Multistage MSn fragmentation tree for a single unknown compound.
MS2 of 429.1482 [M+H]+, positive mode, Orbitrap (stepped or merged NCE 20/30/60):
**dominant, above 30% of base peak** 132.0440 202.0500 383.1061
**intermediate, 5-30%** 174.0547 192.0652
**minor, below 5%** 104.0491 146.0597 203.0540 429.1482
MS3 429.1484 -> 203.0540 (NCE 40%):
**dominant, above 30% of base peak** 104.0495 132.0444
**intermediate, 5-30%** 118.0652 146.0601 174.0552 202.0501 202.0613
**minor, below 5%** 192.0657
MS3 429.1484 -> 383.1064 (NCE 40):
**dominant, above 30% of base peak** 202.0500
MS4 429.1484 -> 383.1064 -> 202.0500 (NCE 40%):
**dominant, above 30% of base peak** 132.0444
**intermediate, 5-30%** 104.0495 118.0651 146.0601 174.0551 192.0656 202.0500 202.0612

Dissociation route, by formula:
C22H25N2O5S+ -(C2H6O)-> C20H19N2O4S+ -(C9H11NOS)-> C11H8NO3+
formula	C22H24N2O5S
smiles	CCOC(=O)c1c(CC(C)C)csc1NC(=O)c1cccc(N2C(=O)CCC2=O)c1
